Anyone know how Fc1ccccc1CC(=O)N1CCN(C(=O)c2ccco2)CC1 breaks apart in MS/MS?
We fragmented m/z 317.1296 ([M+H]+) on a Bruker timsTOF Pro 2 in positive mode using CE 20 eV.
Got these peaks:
LOW (<5%)	95.013
MID (5-30%)	317.130; 138.056; 109.045
HIGH (>30%)	181.098
